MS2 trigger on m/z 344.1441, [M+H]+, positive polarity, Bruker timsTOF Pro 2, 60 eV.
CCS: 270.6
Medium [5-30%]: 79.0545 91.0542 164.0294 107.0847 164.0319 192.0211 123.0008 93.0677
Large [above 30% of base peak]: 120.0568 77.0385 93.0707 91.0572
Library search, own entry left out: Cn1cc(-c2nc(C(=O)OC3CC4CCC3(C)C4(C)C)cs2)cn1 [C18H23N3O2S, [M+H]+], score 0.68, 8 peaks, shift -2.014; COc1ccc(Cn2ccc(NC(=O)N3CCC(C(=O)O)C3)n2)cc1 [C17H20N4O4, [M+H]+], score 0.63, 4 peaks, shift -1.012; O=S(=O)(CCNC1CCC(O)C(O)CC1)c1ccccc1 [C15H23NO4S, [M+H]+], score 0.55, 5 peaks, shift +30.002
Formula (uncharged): C18H21N3O2S
Enter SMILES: Cn1cc(-c2nc(C(=O)OCC3=CCC4CC3C4(C)C)cs2)cn1
